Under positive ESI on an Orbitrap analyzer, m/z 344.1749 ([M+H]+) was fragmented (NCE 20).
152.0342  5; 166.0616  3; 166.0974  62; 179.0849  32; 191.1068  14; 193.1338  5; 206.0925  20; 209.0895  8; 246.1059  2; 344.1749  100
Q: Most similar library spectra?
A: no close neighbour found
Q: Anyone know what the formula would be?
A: C14H25N5O3S
Q: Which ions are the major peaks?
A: 179.0849 C6H15N2O2S+, 166.0974 C8H12N3O+
Q: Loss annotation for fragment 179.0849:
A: C8H11N3O
Q: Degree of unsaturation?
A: 5
Q: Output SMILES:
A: CCn1nc(C)c(NC(=O)N2CCCN(S(C)(=O)=O)CC2)c1C
